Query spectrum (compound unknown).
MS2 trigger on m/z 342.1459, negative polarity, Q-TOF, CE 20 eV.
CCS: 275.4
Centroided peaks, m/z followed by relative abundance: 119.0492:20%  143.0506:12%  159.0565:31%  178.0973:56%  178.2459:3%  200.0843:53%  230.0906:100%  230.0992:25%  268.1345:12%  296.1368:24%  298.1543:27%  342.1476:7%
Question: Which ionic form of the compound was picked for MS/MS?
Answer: [M-H]-
Question: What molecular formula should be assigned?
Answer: C18H21N3O4
Question: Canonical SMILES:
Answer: COc1ccc(CNC(=O)c2ccn(C3CCCC3)n2)cc1C(=O)O
Question: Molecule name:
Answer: 5-{[(1-cyclopentyl-1H-pyrazol-3-yl)formamido]methyl}-2-methoxybenzoic acid
